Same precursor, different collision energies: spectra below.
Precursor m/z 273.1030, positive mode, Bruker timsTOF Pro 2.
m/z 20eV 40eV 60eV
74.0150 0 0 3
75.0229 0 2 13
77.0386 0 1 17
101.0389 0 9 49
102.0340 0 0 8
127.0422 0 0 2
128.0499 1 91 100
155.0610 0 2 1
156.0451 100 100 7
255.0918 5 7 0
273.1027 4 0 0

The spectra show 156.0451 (C10H6NO+) as the strongest signal at low energy, with 128.0499 (C9H6N+) taking its place at high energy.
- Precursor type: [M+H]+
- Annotate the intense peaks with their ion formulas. 156.0451 C10H6NO+; 128.0499 C9H6N+; 101.0389 C8H5+; 77.0386 C6H5+; 75.0229 C6H3+
- Elemental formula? C18H12N2O
- Give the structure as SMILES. C#Cc1cccc(NC(=O)c2cccc3cccnc23)c1
- Which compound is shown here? N-(3-ethynylphenyl)quinoline-8-carboxamide
